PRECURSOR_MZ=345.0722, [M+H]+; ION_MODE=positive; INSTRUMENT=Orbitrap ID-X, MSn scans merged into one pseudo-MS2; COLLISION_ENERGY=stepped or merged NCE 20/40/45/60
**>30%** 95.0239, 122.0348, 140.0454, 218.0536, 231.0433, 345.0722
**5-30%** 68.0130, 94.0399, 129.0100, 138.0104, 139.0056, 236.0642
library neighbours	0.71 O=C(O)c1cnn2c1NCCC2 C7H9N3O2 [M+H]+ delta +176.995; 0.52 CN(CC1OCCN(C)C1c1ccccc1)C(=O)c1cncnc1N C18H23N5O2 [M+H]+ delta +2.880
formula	C14H12ClF3N4O
precursor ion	C14H13ClF3N4O+
fragments	231.0433 C11H8ClN4+, 218.0536 C8H7F3N3O+, 122.0348 C5H4N3O+
smiles	O=C(Nc1ccc(Cl)cc1)c1cnn2c1NCCC2C(F)(F)F
